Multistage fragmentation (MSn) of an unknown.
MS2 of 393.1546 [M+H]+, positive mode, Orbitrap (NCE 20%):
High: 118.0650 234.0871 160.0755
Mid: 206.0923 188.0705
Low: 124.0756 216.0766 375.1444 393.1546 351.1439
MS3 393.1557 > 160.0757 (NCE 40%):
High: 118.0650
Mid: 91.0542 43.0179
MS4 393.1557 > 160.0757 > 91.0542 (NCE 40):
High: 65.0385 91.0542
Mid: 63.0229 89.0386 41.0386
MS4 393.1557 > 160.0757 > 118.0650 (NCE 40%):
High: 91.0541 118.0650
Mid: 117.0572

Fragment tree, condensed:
C21H21N4O4+ -(C11H11N3O3)-> C10H10NO+ -(C3H3NO)-> C7H7+
C21H21N4O4+ -(C11H11N3O3)-> C10H10NO+ -(C2H2O)-> C8H8N+
Formula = C21H20N4O4
Smiles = COc1ccccc1NC(=O)Cc1noc(C2Cc3ccccc3N2C(C)=O)n1
